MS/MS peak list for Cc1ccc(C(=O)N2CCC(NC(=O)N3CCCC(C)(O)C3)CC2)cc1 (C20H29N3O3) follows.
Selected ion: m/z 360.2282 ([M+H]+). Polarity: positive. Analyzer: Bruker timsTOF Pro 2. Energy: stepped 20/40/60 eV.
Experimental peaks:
peaks = [(70.066, 8, "C4H8N+"), (91.055, 32, "C7H7+"), (98.097, 100, "C6H12N+"), (116.108, 93, "C6H14NO+"), (119.050, 76, "C8H7O+"), (142.087, 6, "C7H12NO2+"), (202.124, 2, "C13H16NO+"), (219.150, 4, "C13H19N2O+"), (245.129, 31, "C14H17N2O2+"), (342.218, 3, "C20H28N3O2+"), (360.228, 8, "C20H30N3O3+")]
